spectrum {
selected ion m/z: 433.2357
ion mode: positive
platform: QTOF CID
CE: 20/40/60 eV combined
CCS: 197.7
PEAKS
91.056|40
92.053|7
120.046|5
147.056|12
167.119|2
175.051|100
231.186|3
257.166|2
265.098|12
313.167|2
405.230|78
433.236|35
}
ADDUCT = [M+H]+
FORMULA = C24H28N6O2
SMILES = COc1ccc(C(=O)N2CCC3(CCN(Cc4ccccc4)C3)CC2)cc1-n1cnnn1
